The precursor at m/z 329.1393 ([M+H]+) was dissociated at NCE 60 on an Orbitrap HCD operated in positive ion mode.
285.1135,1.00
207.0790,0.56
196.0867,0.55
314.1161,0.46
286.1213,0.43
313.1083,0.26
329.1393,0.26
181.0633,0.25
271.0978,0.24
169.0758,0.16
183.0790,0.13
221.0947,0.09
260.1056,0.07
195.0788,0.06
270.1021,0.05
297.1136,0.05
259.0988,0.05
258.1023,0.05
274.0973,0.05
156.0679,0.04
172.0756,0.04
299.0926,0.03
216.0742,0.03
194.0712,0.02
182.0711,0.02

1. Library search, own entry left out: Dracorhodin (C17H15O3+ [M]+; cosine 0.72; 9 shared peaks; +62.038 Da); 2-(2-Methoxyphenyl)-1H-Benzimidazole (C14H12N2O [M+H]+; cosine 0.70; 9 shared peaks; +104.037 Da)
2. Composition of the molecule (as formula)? C20H16N4O
3. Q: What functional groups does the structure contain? methoxy; aniline nitrogen; nitrile; benzene ring; pyridine; imidazole
4. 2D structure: COc1cccc(Nc2cc(C)c(C#N)c3nc4ccccc4n23)c1
